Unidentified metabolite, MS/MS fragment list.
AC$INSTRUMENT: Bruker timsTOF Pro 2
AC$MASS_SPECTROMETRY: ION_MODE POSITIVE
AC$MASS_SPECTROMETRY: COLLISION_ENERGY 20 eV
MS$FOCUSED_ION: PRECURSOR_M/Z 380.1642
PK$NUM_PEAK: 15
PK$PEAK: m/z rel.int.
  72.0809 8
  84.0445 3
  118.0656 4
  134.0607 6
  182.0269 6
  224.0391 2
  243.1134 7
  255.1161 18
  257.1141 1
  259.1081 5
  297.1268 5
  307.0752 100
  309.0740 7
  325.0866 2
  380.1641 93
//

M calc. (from [M+H]+): 380.1642 - 1.0073 = 379.1569 Da
Formula: C18H25N3O4S, +0.9 ppm, RDBE 8 (one of 87 candidates at 10 ppm).
Peak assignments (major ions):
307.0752 C14H15N2O4S+, loss of diethylamine (C4H11N)
297.1268 C14H21N2O3S+, loss of C4H5NO
255.1161 C12H19N2O2S+, loss of C6H7NO2
243.1134 C14H15N2O2+, loss of C4H11NO2S
182.0269 C8H8NO2S+, loss of C10H18N2O2
134.0607 C8H8NO+, loss of C10H18N2O3S
118.0656 C8H8N+, loss of C10H18N2O4S
84.0445 C4H6NO+, loss of C14H20N2O3S
72.0809 C4H10N+, loss of C14H16N2O4S
Output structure CCN(CC)S(=O)(=O)c1ccc2c(c1)CCN2C(=O)CC1CCC(=O)N1, formula C18H25N3O4S.
